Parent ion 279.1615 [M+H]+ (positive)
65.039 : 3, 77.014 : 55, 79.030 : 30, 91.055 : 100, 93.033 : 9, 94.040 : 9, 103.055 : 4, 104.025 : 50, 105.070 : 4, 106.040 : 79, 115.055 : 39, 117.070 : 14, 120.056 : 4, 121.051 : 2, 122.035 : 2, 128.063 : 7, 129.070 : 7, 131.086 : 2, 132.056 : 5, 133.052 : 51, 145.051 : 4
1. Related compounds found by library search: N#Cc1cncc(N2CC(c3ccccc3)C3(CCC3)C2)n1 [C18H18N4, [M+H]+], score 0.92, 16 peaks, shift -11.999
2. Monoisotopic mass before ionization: 278.1531
3. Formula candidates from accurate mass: C13H26O4S (-3.4 ppm), C17H18N4 (+3.9 ppm), C11H20F2N4O2 (-4.3 ppm), C13H23FO5 (+4.6 ppm); 16 CHNOPSFCl formulas within 10 ppm
4. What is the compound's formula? C17H18N4
5. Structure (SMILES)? CC1CC(c2ccccc2)CCN1c1cnc(C#N)cn1
6. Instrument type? Bruker timsTOF Pro 2
7. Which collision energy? 60 eV
